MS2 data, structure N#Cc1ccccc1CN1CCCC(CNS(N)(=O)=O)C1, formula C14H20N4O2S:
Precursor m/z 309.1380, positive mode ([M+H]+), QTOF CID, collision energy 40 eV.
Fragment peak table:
> 30 % | 116.050 [C8H6N+]
5–30 % | 84.081 [C5H10N+] / 89.038 [C7H5+] / 96.081 [C6H10N+] / 112.100 [C6H12N2+] / 118.065 [C8H8N+] / 145.076 [C9H9N2+] / 159.092 [C10H11N2+] / 199.123 [C13H15N2+] / 211.123 [C14H15N2+] / 213.139 [C14H17N2+] / 292.111 [C14H18N3O2S+]
CCS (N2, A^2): 167.1
